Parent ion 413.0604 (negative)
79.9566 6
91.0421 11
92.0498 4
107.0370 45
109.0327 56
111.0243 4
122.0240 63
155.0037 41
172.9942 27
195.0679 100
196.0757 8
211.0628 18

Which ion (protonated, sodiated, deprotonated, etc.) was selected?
[M-H]-
Monoisotopic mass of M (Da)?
414.0686
Possible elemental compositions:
C15H16ClFN6O3S (-0.1 ppm), C15H22Cl2FN2O4P (-0.4 ppm), C20H15FN2O5S (-2.2 ppm), C14H14N4O11 (+4.3 ppm), C12H16F2N4O8S (+4.8 ppm); 144 CHNOPSFCl formulas within 5 ppm
What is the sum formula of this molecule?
C20H15FN2O5S
Annotated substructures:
carboxylic acid; amide; aniline nitrogen; sulfonamide; benzene ring; aryl fluoride
Molecular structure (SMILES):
O=C(O)c1ccccc1C(=O)Nc1ccc(S(=O)(=O)Nc2ccc(F)cc2)cc1
Proposed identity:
2-({4-[(4-fluoroanilino)sulfonyl]anilino}carbonyl)benzoic acid
Instrument:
Orbitrap ID-X
Energy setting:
NCE 60%
